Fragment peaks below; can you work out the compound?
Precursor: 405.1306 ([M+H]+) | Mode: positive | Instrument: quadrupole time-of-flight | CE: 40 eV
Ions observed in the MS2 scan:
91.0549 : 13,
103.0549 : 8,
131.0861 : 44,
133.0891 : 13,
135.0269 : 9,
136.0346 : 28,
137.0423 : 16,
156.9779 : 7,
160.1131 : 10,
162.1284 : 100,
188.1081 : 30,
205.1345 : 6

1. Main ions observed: 188.1081 C12H14NO+; 162.1284 C11H16N+; 160.1131 C11H14N+; 137.0423 C8H9S+; 136.0346 C8H8S+; 133.0891 C9H11N+; 131.0861 C10H11+; 91.0549 C7H7+
2. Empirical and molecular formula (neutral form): C20H24N2O3S2
3. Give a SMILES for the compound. CC1CC(NC(=O)N(C)CC2(c3ccccc3)CC2)c2ccsc2S1(=O)=O
